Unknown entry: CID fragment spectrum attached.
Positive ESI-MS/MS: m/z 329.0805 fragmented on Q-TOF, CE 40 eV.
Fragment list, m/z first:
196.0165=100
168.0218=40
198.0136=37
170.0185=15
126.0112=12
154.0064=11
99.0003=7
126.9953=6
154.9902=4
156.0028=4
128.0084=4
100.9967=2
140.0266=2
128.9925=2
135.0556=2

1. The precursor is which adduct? [M+H]+
2. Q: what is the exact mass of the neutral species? 328.0727
3. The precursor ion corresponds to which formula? C16H14ClN4O2+
4. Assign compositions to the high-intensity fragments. 196.0165 C9H7ClNO2+, 168.0218 C8H7ClNO+, 154.0064 C7H5ClNO+, 126.0112 C6H5ClN+
5. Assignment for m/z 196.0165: C9H7ClNO2+
6. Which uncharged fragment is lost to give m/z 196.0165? C7H7N3
7. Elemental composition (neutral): C16H13ClN4O2
8. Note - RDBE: 12
9. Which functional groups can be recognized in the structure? amide; benzene ring; pyrazole; aryl chloride
10. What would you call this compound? 2-chloro-5-acetamido-N-(2H-indazol-6-yl)benzamide
11. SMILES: CC(=O)Nc1ccc(Cl)c(C(=O)Nc2ccc3c[nH]nc3c2)c1
